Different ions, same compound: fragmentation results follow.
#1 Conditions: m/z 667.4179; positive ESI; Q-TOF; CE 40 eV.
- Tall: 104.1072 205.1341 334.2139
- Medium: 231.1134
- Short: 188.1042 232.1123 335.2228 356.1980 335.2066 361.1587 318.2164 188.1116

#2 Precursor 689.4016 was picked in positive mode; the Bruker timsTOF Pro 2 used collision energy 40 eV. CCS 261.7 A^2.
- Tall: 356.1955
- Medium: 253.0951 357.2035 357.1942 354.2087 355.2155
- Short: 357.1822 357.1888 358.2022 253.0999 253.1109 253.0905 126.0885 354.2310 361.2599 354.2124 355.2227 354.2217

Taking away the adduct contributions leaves 333.2053 from 667.4179 as [2M+H]+, 333.2062 from 689.4016 as [2M+Na]+.
Formula: C18H27N3O3
Fragments: from the [2M+Na]+ precursor, 356.1955 C18H27N3NaO3+, 253.0951 C13H14N2NaO2+
Smiles: CC(C)C(CO)NC(=O)NC1CCN(C(=O)c2ccccc2)CC1
Name: 1-(1-benzoylpiperidin-4-yl)-3-[(2S)-1-hydroxy-3-methylbutan-2-yl]urea
